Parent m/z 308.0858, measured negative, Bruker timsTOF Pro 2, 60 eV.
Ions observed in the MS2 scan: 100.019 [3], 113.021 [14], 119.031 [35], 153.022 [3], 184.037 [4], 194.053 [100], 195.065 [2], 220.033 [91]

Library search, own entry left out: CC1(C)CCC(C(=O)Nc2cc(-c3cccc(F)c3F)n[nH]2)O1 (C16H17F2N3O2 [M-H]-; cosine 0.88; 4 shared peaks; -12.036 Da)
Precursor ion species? [M-H]-
Molecular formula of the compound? C14H13F2N3O3
Identify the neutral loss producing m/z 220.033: C4H8O2
Tentative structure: O=C(Nc1cc(-c2c(F)cccc2F)[nH]n1)C1COCCO1
